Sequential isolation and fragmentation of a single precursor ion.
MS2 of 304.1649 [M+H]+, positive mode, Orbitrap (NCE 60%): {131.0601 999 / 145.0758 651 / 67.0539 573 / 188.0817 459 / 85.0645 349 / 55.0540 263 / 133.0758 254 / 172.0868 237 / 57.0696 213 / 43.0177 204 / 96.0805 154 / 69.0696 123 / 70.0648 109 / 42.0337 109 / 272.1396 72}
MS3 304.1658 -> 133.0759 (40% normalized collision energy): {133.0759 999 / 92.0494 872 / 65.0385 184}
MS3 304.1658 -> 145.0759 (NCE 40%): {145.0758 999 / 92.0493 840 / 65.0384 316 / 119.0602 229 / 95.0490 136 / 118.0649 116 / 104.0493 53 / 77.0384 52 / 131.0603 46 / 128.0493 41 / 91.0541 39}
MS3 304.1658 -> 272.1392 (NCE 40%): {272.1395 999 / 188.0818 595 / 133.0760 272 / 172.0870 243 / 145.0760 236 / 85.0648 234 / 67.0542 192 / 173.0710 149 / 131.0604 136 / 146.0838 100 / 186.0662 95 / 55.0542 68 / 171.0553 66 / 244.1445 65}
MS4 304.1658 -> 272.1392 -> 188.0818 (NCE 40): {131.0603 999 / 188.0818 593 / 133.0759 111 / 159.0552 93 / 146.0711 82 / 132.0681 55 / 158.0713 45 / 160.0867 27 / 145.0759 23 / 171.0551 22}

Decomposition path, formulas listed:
C16H22N3O3+ -(C8H13NO3)-> C8H9N2+
C16H22N3O3+ -(C7H13NO3)-> C9H9N2+
C16H22N3O3+ -(CH4O)-> C15H18N3O2+ -(C5H8O)-> C10H10N3O+
Formula	C16H21N3O3
Smiles	C1COC(CNC(=O)Cn2c(COC)nc3ccccc32)C1
